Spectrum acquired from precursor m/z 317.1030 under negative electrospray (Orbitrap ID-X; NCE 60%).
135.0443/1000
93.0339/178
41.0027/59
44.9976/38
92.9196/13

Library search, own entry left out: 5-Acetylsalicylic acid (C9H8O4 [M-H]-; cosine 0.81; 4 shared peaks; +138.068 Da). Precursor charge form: [M+HCOO]-. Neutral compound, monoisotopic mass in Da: 272.1049. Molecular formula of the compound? C16H16O4. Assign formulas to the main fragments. 41.0027 C2HO-. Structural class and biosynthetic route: Shikimates and Phenylpropanoids / Flavonoids / Chalcones. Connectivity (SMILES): COc1cc(O)ccc1CCC(=O)c1ccc(O)cc1. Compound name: Loureirin C. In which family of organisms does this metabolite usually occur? Asparagaceae.
